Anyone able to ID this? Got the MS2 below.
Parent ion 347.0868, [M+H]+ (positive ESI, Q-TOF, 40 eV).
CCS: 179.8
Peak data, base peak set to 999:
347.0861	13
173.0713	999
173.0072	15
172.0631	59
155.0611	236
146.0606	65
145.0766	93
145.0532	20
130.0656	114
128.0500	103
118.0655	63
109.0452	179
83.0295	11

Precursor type [M+H]+; M(neutral) = 347.0868 - 1.0073 = 346.0795 Da.
112 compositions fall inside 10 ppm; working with C17H15FN2O3S (+2.3 ppm; RDBE 11).
Reading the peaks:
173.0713 C10H9N2O+, loss of C7H7FO2S
172.0631 C10H8N2O+, loss of C7H8FO2S
146.0606 C9H8NO+, loss of C8H8FNO2S
130.0656 C9H8N+, loss of C8H8FNO3S
128.0500 C9H6N+, loss of C8H10FNO3S
118.0655 C8H8N+, loss of C9H8FNO3S
109.0452 C7H6F+, loss of C10H10N2O3S; fluorobenzyl
Bond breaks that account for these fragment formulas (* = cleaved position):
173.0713 *NCc1cc(=O)[nH]c2ccccc12
172.0631 *NCc1cc(=O)[nH]c2ccccc12
146.0606 *c1cc(=O)[nH]c2ccccc12
109.0452 *c1ccc(F)cc1C
The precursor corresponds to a C17H15FN2O3S species with structure Cc1cc(F)ccc1S(=O)(=O)NCc1cc(=O)[nH]c2ccccc12.
